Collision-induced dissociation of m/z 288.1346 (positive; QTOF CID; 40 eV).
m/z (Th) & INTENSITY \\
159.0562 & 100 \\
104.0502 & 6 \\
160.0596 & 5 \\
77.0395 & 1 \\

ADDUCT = [M+H]+
FORMULA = C15H17N3O3
GROUPS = carboxylic acid; amide; benzene ring; pyrazole
SMILES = Cn1nc(C(=O)NC(CC2CC2)C(=O)O)c2ccccc21
